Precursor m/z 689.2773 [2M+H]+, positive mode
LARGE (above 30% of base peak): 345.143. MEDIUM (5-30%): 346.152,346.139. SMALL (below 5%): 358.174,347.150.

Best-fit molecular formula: C16H19F3N2O3
Which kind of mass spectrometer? Bruker timsTOF Pro 2
Collision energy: 20 eV
CCS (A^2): 245.9
